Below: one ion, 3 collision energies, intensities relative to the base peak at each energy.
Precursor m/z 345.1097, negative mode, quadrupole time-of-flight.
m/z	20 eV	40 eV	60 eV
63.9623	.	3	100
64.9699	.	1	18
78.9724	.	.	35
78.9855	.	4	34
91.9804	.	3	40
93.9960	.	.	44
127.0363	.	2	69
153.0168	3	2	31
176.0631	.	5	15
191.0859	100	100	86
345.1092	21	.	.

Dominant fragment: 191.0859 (C7H15N2O2S-) at low energy, 63.9623 (O2S-) at high energy.
ADDUCT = [M-H]-
FORMULA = C15H20F2N2O3S
SMILES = CS(=O)(=O)NCC1CCCN(C(=O)Cc2c(F)cccc2F)C1
NAME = N-({1-[2-(2,6-difluorophenyl)acetyl]piperidin-3-yl}methyl)methanesulfonamide
